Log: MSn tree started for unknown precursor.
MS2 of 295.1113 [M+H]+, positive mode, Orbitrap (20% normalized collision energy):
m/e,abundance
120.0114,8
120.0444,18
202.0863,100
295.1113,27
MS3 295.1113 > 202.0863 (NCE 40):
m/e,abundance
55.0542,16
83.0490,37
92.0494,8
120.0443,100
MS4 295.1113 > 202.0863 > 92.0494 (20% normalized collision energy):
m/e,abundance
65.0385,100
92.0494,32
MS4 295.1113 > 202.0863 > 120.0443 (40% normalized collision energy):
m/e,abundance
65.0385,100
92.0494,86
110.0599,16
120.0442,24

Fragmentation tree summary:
C14H19N2O3S+ -(C2H7NOS)-> C12H12NO2+ -(C6H6O2)-> C6H6N+
C14H19N2O3S+ -(C2H7NOS)-> C12H12NO2+ -(C5H6O)-> C7H6NO+
FORMULA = C14H18N2O3S
SMILES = CC1CC1C(=O)Nc1ccc(C(=O)N=S(C)(C)=O)cc1
